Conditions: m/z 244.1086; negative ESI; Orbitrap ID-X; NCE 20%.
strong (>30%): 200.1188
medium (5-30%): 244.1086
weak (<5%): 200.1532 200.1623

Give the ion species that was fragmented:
[M-H]-
Top-ranked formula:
C13H15N3O2
Propose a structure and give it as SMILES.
Cc1cc(C(=O)O)c2cnn(C3CCCC3)c2n1
Chemical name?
1-cyclopentyl-6-methyl-1H-pyrazolo[3,4-b]pyridine-4-carboxylic acid
